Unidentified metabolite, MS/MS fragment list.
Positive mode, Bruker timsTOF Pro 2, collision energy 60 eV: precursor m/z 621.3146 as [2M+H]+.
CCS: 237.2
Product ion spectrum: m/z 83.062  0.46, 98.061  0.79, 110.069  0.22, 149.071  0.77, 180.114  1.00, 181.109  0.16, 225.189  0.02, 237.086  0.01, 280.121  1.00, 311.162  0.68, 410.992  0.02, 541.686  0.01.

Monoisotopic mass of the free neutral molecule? 310.1542
Parent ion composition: C32H37N12O2+
What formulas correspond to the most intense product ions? 280.121 C15H14N5O+, 180.114 C9H14N3O+, 98.061 C5H8NO+
Suggest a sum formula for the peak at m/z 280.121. C15H14N5O+
Identify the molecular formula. C16H18N6O
rdbe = 11
Structural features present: lactam; aniline nitrogen; nitrile; pyridine; imidazole
Annotation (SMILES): CN1C(=O)CC(CNc2ccc(C#N)nc2)C1c1nccn1C
